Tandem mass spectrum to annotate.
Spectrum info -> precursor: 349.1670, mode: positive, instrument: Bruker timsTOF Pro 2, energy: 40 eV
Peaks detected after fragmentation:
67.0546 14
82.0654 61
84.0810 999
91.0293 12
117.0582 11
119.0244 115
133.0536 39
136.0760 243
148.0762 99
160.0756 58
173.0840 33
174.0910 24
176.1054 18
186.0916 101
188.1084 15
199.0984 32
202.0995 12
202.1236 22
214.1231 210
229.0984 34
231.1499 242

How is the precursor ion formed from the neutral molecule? [M+H]+. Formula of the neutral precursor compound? C20H20N4O2. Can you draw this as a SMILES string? COc1ccc2[nH]cc(C3CCN(C(=O)c4cc(C#N)c[nH]4)CC3)c2c1.
